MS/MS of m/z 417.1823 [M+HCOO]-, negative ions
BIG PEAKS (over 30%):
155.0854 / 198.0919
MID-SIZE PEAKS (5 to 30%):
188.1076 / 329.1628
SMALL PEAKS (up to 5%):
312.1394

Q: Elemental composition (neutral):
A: C24H24N2O2
Q: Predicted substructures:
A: amide; benzene ring
Q: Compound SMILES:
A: C(=O)(CC1c2ccccc2CCN1C(C)=O)NCc1ccc2ccccc2c1
Q: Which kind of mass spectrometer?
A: Bruker timsTOF Pro 2
Q: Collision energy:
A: 40 eV
Q: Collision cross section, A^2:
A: 202.7
